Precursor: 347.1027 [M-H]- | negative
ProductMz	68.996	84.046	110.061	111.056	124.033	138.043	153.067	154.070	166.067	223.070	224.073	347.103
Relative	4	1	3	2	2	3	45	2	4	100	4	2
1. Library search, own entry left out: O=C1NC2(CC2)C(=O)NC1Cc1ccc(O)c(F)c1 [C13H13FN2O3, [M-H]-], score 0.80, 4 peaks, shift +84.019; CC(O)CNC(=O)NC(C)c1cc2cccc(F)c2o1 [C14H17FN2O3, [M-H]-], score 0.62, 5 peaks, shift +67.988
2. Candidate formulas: C15H16F4N2O3 (+0.8 ppm), C20H22ClFS (-4.3 ppm), C10H23ClFN4O4P (-8.5 ppm); 96 CHNOPSFCl formulas within 10 ppm
3. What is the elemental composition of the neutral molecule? C15H16F4N2O3
4. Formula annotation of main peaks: 223.070 C8H10F3N2O2-, 166.067 C9H9FNO-, 153.067 C7H9N2O2-, 138.043 C6H6N2O2-, 68.996 CF3-
5. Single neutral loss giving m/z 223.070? C7H5FO
6. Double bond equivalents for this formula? 7
7. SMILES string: CC(C)(NC(=O)C(F)(F)F)C(=O)N1CCOc2cccc(F)c2C1
8. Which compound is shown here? 2,2,2-trifluoro-N-[1-(6-fluoro-2,3,4,5-tetrahydro-1,4-benzoxazepin-4-yl)-2-methyl-1-oxopropan-2-yl]acetamide
9. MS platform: Bruker timsTOF Pro 2
10. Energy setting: 20/40/60 eV combined
11. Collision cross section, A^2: 167.6
